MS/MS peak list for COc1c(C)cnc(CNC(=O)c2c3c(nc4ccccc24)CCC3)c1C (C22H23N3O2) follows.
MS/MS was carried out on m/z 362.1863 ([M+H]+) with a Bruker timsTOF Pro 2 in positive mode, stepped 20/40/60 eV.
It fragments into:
mass	I(rel)	annotation
77.0387	3	C6H5+
91.0547	2	C7H7+
93.0705	5
120.0812	13	C8H10N+
141.0703	10
150.0917	20	C9H12NO+
153.0582	2	C11H7N+
167.0736	44	C12H9N+
167.1184	3	C9H15N2O+
168.0813	100	C12H10N+
170.0928	2
196.0763	26	C13H10NO+
344.1761	6	C22H22N3O+
362.1872	87	C22H24N3O2+
CCS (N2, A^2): 193.7
